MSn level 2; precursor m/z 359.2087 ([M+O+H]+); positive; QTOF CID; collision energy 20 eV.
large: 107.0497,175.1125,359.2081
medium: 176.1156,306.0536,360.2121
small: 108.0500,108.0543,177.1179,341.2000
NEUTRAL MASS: 342.2056
FORMULA: C19H26N4O2
PRECURSOR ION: C19H27N4O3+
FRAGMENTS: 175.1125 C12H15O+; 107.0497 C7H7O+
RDBE: 9
SMILES: OC1(Cn2ccnn2)CCN(Cc2ccccc2OC2CCCC2)C1
